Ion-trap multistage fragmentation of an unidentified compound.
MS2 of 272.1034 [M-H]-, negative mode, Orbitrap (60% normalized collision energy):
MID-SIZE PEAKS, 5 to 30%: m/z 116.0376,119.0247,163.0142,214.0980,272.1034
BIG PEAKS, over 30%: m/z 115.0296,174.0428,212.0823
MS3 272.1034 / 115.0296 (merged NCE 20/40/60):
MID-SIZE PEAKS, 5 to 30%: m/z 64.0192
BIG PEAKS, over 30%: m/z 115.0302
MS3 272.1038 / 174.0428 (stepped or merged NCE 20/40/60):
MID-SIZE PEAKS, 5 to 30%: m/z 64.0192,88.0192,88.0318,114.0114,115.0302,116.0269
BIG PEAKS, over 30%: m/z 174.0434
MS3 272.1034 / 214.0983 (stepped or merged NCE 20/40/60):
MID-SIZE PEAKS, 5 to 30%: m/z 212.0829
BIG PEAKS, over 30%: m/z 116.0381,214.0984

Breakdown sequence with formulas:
C14H14N3O3-, minus C7H11NO3 gives C7H3N2-
C14H14N3O3-, minus C5H8NO gives C9H6N2O2-
C14H14N3O3-, minus C2H2O2 gives C12H12N3O-
Assigned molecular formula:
C14H15N3O3
Give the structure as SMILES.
COC(=O)c1n[nH]c2ccc(C(=O)N3CCCC3)cc12
